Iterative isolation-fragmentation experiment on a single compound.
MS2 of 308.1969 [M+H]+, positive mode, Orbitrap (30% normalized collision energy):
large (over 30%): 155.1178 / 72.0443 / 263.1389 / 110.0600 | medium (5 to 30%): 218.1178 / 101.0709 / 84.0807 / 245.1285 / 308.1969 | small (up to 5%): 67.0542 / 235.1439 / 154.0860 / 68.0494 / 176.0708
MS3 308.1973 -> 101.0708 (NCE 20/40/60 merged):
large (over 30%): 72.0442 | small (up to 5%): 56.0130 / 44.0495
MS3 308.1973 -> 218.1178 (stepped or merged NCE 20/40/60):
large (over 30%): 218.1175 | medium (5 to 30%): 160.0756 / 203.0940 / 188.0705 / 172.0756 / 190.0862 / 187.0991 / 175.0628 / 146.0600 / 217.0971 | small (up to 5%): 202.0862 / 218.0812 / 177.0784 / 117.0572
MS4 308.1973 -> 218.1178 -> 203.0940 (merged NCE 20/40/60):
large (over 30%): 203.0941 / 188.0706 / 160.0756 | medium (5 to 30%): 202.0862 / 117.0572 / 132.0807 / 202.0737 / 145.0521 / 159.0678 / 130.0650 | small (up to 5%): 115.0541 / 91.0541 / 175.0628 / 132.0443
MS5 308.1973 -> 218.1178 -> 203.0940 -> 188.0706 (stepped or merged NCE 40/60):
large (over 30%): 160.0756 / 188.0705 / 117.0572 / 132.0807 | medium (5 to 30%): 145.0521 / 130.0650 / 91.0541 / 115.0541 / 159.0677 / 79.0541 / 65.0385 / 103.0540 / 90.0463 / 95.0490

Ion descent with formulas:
C16H26N3O3+ -(C12H17NO2)-> C4H9N2O+
C16H26N3O3+ -(C3H10N2O)-> C13H16NO2+ -(CH3)-> C12H13NO2+ -(CH3)-> C11H10NO2+
Chemical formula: C16H25N3O3
Any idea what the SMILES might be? O(C)c1cc(NC2CCCN(C(=O)N(C)C)C2)cc(OC)c1
